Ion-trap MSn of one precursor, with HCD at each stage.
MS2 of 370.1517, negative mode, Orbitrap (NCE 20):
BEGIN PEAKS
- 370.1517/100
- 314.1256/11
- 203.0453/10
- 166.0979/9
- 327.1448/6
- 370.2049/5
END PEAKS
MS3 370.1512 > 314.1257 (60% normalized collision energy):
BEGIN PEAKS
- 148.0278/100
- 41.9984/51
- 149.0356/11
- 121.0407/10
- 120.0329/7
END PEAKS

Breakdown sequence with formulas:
C18H20N5O4- -(C3H4O)-> C15H16N5O3-
{"adduct": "[M-H]-", "formula": "C18H21N5O4", "smiles": "Cc1noc(C2CCN(C(=O)Nc3ccc4c(c3)NC(=O)C(C)O4)CC2)n1"}
